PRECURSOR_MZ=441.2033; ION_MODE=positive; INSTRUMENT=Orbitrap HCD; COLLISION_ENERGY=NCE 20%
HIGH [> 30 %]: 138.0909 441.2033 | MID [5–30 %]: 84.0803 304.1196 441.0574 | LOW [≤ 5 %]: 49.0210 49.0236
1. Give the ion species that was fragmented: [M+H]+
2. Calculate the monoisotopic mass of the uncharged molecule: 440.1961
3. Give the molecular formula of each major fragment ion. 304.1196 C17H14N5O+; 138.0909 C8H12NO+; 84.0803 C5H10N+
4. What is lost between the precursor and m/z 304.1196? C8H11NO
5. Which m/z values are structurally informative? 84.0803 = tetrahydropyridinium (piperidine type)
6. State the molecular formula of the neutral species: C25H24N6O2
7. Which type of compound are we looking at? Benzene and substituted derivatives / Diphenylethers
8. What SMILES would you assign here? C=CC(=O)N1CCCC(n2nc(-c3ccc(Oc4ccccc4)cc3)c3c(N)ncnc32)C1
9. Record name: Ibrutinib
